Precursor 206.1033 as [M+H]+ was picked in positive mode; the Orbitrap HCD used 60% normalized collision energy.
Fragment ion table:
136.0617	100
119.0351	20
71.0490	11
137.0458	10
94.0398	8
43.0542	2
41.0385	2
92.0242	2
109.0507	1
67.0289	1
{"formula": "C9H11N5O", "groups": "aniline nitrogen; imidazole; pyrimidine", "smiles": "Nc1ncnc2c1ncn2C1CCCO1"}
